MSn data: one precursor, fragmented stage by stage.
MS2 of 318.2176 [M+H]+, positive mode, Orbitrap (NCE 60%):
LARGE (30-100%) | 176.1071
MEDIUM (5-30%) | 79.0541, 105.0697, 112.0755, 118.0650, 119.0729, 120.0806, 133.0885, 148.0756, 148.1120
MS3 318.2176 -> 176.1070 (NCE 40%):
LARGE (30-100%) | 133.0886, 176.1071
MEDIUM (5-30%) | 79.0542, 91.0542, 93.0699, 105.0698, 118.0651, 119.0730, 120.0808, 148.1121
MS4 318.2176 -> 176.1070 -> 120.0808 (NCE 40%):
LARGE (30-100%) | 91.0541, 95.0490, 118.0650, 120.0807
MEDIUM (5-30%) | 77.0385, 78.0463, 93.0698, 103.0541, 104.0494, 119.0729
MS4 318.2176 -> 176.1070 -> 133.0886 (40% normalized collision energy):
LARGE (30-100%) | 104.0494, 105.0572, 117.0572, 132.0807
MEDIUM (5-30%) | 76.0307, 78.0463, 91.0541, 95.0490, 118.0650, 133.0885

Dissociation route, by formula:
C18H28N3O2+ -(C7H14N2O)-> C11H14NO+ -(C3H4O)-> C8H10N+
C18H28N3O2+ -(C7H14N2O)-> C11H14NO+ -(C2H3O)-> C9H11N+
Q: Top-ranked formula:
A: C18H27N3O2
Q: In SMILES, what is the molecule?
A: C1CN2CCN(C(=O)c3ccc(N(CC)CC)cc3)CC2CO1
